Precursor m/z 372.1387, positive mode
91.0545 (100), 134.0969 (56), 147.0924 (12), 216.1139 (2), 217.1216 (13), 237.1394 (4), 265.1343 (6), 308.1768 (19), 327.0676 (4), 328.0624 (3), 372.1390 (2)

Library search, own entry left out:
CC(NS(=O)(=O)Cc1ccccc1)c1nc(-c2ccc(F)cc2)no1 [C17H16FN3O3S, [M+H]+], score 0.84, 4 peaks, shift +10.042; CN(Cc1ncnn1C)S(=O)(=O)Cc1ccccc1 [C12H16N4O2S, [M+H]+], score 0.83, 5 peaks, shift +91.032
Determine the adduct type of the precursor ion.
[M+H]+
Possible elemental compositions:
C10H23FN7O3PS (+2.6 ppm), C19H21N3O3S (+2.9 ppm), C13H21ClF3N5O2 (-5.8 ppm); 93 CHNOPSFCl formulas within 10 ppm
Formula:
C19H21N3O3S
State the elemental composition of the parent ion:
C19H22N3O3S+
Inferred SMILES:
CCc1ccc(-c2noc(C(C)NS(=O)(=O)Cc3ccccc3)n2)cc1
Chemical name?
N-{1-[3-(4-ethylphenyl)-1,2,4-oxadiazol-5-yl]ethyl}-1-phenylmethanesulfonamide
MS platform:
Bruker timsTOF Pro 2
Collision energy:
20 eV
CCS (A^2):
188.1
